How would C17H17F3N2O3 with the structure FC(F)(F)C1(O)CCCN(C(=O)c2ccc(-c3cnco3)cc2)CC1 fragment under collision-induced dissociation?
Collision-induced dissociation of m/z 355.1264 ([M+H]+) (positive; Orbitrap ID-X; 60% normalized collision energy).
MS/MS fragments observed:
89.0382:49[C7H5+] 116.0491:25[C8H6N+] 117.0331:5[C8H5O+] 134.0596:2[C8H8NO+] 135.0434:2 144.0440:4[C9H6NO+] 162.0545:12 172.0388:100[C10H6NO2+]
